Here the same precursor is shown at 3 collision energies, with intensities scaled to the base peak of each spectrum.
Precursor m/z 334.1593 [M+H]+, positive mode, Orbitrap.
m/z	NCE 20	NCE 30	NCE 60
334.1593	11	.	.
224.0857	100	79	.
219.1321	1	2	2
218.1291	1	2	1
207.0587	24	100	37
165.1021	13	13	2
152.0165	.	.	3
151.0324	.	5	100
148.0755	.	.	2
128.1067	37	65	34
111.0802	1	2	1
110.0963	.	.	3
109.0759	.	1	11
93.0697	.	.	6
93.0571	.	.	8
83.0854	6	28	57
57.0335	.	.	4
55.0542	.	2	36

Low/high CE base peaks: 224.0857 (C10H14N3OS+) / 151.0324 (C7H7N2S+).
fragments: 224.0857 C10H14N3OS+, 207.0587 C10H11N2OS+, 165.1021 C9H13N2O+, 151.0324 C7H7N2S+, 128.1067 C7H14NO+, 109.0759 C6H9N2+, 83.0854 C6H11+, 55.0542 C4H7+
formula: C17H23N3O2S
smiles: CCC(=O)Nc1cccc(NC(=S)NC(=O)C2CCCCC2)c1
